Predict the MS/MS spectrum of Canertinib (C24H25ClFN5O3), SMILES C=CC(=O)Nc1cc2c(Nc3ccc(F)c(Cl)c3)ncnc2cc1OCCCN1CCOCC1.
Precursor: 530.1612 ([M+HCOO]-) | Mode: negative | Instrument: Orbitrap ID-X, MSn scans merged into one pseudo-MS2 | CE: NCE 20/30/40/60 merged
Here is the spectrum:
303.0443,70 [C17H8ClN4-]
313.0287,74
329.0236,101
339.0437,115
355.0389,319
357.0538,136
484.1535,999 [C24H24ClFN5O3-]
